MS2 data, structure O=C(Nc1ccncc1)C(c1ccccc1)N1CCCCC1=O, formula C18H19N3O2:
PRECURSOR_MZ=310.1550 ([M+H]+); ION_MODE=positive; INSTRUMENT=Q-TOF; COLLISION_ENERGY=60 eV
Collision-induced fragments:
DOMINANT [30-100%]	95.0611 [C5H7N2+] 91.0547 [C7H7+]
INTERMEDIATE [5-30%]	82.0653 [C5H8N+] 160.1125 [C11H14N+] 117.0705 [C9H9+] 104.0501 [C7H6N+] 115.0548 [C9H7+] 132.0812 [C9H10N+] 128.0631 [C10H8+] 79.0544 [C6H7+] 78.0340 [C5H4N+] 144.0815 [C10H10N+] 131.0862 [C10H11+] 188.1076 [C12H14NO+] 106.0658 [C7H8N+]
MINOR [0-5%]	145.1026 [C11H13+]
